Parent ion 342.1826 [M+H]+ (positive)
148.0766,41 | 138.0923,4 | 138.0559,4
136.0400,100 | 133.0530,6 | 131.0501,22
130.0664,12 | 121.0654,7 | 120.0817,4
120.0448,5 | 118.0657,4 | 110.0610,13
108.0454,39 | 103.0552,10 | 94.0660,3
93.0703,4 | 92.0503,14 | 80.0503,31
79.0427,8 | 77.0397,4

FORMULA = C19H23N3O3
PRECURSOR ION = C19H24N3O3+
SMILES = CCOc1nc(C)ccc1C(=O)N(C)C1CCOC1c1cccnc1
INSTRUMENT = Bruker timsTOF Pro 2
COLLISION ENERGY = 60 eV
CCS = 182.5
